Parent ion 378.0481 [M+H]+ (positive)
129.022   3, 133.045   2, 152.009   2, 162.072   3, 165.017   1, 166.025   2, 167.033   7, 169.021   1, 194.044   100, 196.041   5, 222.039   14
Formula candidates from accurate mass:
C14H14ClF2N3O3S (-1.1 ppm), C17H13ClFN3O2S (+1.9 ppm), C9H17ClFN5O4S2 (+3.6 ppm), C15H17Cl2NO6 (-6.5 ppm), C12H16ClN5O3S2 (+6.7 ppm); 163 CHNOPSFCl formulas within 10 ppm
Chemical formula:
C17H13ClFN3O2S
PRECURSOR_FORMULA:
C17H14ClFN3O2S+
Annotated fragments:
222.039 C11H9FNOS+, 194.044 C10H9FNS+
What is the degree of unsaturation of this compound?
12
Which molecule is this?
N-(5-chloropyridin-2-yl)-2-[4-(4-fluorophenyl)-5-methyl-2-oxo-2,3-dihydro-1,3-thiazol-3-yl]acetamide
Structure, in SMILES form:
Cc1sc(=O)n(CC(=O)Nc2ccc(Cl)cn2)c1-c1ccc(F)cc1
Which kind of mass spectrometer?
Bruker timsTOF Pro 2
CE:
40 eV
CCS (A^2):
187.2
